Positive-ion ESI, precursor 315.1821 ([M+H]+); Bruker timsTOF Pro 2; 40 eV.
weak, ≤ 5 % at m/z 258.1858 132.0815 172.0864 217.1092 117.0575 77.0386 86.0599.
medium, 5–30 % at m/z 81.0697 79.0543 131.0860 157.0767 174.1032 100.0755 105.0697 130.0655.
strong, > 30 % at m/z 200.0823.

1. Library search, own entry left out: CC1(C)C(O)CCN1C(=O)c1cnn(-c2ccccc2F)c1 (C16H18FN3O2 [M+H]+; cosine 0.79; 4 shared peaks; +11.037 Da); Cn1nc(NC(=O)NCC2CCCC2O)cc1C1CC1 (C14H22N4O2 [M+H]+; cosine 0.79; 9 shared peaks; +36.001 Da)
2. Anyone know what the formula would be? C17H22N4O2
3. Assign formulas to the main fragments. 200.0823 C11H10N3O+; 174.1032 C10H12N3+; 157.0767 C10H9N2+; 81.0697 C6H9+; 79.0543 C6H7+
4. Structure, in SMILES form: C1CC1C(CCO)NC(=O)Nc1nn(-c2ccccc2)cc1C
